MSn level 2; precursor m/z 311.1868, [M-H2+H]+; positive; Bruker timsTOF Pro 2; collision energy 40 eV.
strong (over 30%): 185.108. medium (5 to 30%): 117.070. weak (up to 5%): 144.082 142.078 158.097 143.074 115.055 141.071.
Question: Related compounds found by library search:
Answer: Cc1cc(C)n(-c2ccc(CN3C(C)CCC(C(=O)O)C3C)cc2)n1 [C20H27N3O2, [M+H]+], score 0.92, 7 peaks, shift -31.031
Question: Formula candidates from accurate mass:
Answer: C18H24N4O (+0.5 ppm), C17H29ClN2O (-5.3 ppm), C11H21FN10 (+5.5 ppm), C12H29ClN4O3 (+7.5 ppm), C14H30ClFN2O2 (-9.0 ppm); 21 CHNOPSFCl formulas within 10 ppm
Question: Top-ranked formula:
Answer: C18H24N4O
Question: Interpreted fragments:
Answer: 185.108 C12H13N2+, 144.082 C10H10N+, 117.070 C9H9+
Question: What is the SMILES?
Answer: Cc1cc(C)n(-c2ccc(CN3CCC(CC(N)=O)C3)cc2)n1
